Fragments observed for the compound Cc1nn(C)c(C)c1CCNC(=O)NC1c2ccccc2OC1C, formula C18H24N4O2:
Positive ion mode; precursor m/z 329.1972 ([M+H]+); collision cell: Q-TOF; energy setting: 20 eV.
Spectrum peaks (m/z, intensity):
high, above 30% of base peak: 133.0658 [C9H9O+] 180.1141 [C9H14N3O+] 197.1405 [C9H17N4O+] 329.1981 [C18H25N4O2+]
mid, 5-30%: 137.1083 [C8H13N2+]
low, below 5%: 105.0710 [C8H9+] 154.1351 [C8H16N3+]
CCS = 169.1
